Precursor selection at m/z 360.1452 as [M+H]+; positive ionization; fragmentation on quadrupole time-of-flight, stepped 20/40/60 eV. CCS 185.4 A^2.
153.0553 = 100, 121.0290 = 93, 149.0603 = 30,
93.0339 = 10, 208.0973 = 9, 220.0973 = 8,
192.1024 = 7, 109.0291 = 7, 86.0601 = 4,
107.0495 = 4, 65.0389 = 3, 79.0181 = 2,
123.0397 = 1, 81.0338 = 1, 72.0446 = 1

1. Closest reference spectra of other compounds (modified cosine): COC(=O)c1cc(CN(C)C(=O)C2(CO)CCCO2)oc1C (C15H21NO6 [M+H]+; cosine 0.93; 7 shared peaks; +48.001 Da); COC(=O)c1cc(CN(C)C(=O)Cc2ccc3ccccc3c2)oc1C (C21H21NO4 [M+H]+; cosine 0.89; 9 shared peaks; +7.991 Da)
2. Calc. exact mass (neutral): 359.1369
3. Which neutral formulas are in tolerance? C10H23F2N7OS2 (+1.6 ppm), C19H21NO6 (+2.9 ppm), C13H22N5O5P (+5.8 ppm), C14H19F2N5O4 (-7.2 ppm); 66 CHNOPSFCl formulas within 10 ppm
4. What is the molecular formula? C19H21NO6
5. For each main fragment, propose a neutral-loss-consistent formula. 208.0973 C11H14NO3+, 153.0553 C8H9O3+, 149.0603 C9H9O2+, 121.0290 C7H5O2+, 93.0339 C6H5O+
6. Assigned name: methyl 2-methyl-5-{[N-methyl-1-(3-methyl-2,3-dihydro-1,4-benzodioxin-2-yl)formamido]methyl}furan-3-carboxylate
7. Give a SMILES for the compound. COC(=O)c1cc(CN(C)C(=O)C2Oc3ccccc3OC2C)oc1C
